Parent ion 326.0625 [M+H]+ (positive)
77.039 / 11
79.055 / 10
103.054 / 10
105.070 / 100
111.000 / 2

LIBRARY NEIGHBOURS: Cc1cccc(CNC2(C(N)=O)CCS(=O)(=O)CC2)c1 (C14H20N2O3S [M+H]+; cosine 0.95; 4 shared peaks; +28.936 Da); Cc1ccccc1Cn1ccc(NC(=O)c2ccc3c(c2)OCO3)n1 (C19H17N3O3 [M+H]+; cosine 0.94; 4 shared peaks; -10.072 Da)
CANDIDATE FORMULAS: C12H11N3O8 (+1.9 ppm), C11H16ClNO8 (-3.8 ppm), C15H16ClNO3S (+3.9 ppm), C9H17ClN5O2PS (+7.1 ppm), C12H14ClF2NO5 (+7.3 ppm); 83 CHNOPSFCl formulas within 10 ppm
FORMULA: C15H16ClNO3S
PRECURSOR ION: C15H17ClNO3S+
SMILES: O=S(=O)(NCCc1ccccc1)c1cc(Cl)ccc1OC
INSTRUMENT: Bruker timsTOF Pro 2
COLLISION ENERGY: 40 eV
CCS: 167.6
